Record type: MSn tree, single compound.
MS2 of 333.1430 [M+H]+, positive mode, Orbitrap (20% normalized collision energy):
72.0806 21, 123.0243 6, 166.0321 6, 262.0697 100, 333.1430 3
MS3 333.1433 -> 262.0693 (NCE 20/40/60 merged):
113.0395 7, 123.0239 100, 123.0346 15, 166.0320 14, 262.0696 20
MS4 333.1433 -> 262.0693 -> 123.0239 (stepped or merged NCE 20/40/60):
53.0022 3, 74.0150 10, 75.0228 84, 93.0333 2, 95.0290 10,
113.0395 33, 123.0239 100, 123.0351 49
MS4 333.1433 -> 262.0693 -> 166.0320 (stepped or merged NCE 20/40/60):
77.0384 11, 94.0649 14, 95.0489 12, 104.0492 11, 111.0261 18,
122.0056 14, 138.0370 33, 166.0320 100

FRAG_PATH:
C18H22FN2OS+ -(C4H9N)-> C14H13FNOS+ -(C7H9NS)-> C7H4FO+
C18H22FN2OS+ -(C4H9N)-> C14H13FNOS+ -(C6H5F)-> C8H8NOS+
1. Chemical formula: C18H21FN2OS
2. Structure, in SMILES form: Cc1sc(NC(=O)c2ccccc2F)c(CN2CCCC2)c1C
